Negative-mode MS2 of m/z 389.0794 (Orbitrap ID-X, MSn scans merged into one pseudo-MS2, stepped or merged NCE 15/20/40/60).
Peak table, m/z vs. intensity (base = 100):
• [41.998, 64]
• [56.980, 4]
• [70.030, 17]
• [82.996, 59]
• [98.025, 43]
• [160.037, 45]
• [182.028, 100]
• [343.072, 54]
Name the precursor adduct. [M+HCOO]-. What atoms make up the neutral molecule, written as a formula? C15H15F3N2O2S. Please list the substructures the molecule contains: alcohol, urea, benzene ring, thiophene, trifluoromethyl. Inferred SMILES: CC(O)(CNC(=O)Nc1cccc(C(F)(F)F)c1)c1cccs1.
